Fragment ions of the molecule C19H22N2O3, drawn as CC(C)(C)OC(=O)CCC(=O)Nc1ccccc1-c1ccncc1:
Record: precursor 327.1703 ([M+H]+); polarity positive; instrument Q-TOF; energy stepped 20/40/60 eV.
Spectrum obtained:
169.077	8
171.092	18
179.061	12
197.072	10
207.092	23
253.098	34
271.109	100
